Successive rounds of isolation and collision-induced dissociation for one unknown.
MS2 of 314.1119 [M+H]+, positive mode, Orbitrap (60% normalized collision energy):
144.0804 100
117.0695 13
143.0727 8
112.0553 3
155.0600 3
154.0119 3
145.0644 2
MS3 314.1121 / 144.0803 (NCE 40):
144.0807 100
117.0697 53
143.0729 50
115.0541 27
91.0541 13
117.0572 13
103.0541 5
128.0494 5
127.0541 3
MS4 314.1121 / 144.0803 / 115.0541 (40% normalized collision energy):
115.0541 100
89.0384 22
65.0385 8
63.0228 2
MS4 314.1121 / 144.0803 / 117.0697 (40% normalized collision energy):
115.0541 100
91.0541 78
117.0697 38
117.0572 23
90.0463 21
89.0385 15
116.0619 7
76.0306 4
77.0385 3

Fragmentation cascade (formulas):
C17H17FN3S+, minus C7H7FN2S gives C10H10N+, minus CH3N gives C9H7+
C17H17FN3S+, minus C7H7FN2S gives C10H10N+, minus CHN gives C9H9+
1. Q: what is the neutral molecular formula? C17H16FN3S
2. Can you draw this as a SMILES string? Fc1ccccc1NC(=S)NCCc1c[nH]c2ccccc12
